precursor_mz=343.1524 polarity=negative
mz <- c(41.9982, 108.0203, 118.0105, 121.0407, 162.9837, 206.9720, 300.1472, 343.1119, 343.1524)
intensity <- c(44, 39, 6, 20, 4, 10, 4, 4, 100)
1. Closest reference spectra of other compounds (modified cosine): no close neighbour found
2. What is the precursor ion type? [M-H]-
3. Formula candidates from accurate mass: C16H20N6O3 (0.0 ppm), C11H21ClN10O (+2.5 ppm), C15H30ClFO3S (+2.5 ppm); 30 CHNOPSFCl formulas within 5 ppm
4. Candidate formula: C16H20N6O3
5. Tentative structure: NC(=O)c1ccc(C(=O)Nc2cnn(CCN3CCOCC3)c2)nc1
6. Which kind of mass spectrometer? Orbitrap ID-X, MSn scans merged into one pseudo-MS2
7. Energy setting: NCE 20/40/45/60 merged
